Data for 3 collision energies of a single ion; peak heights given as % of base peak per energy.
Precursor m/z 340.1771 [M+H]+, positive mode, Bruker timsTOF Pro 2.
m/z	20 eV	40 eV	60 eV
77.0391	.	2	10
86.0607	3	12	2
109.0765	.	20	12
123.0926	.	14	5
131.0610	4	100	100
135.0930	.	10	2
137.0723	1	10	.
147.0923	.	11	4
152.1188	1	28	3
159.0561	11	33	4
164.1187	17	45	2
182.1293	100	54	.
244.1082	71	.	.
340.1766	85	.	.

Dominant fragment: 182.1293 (C9H16N3O+) at low energy, 131.0610 (C8H7N2+) at high energy.
Major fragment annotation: 244.1082 C13H14N3O2+; 182.1293 C9H16N3O+; 164.1187 C9H14N3+; 159.0561 C9H7N2O+; 152.1188 C8H14N3+; 147.0923 C9H11N2+; 131.0610 C8H7N2+; 123.0926 C7H11N2+. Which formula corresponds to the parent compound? C18H21N5O2. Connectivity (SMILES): Cc1nn(C)cc1C1OCCC1NC(=O)Cc1ccc2cn[nH]c2c1.
